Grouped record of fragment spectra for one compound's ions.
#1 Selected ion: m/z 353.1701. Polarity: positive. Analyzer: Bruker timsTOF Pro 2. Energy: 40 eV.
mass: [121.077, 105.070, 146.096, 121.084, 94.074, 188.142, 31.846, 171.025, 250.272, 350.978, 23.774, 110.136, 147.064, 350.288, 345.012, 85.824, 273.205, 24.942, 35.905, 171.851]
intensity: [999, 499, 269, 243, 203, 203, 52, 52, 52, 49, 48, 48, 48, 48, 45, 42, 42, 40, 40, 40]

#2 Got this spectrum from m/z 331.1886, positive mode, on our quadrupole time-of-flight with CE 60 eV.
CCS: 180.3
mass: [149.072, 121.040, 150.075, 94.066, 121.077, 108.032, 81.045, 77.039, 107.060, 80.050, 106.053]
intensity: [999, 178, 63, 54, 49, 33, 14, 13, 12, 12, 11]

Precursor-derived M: 330.1809 from 353.1701 as [M+Na]+, 330.1813 from 331.1886 as [M+H]+.
Best-fit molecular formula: C16H22N6O2
Formula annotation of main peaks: from the [M+H]+ precursor, 149.072 C8H9N2O+, 121.077 C7H9N2+, 121.040 C6H5N2O+
Please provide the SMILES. COC1CC(c2nc(C)n[nH]2)N(C(=O)c2cnn3c2CCCC3)C1
